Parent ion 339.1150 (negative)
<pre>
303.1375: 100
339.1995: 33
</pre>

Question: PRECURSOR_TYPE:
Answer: [M+Cl]-
Question: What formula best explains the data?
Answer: C13H24N2O4S
Question: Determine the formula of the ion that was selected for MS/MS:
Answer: C13H24ClN2O4S-
Question: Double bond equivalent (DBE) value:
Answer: 3
Question: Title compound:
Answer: rac-[(3R,4R)-1-[1-(methoxymethyl)cyclobutanecarbonyl]-4-methylpyrrolidin-3-yl]methanesulfonamide
Question: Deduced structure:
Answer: NS(=O)(=O)CC1CN(C(=O)C2(COC)CCC2)CC1C
Question: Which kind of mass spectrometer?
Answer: Orbitrap ID-X
Question: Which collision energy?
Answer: 15% (normalized)
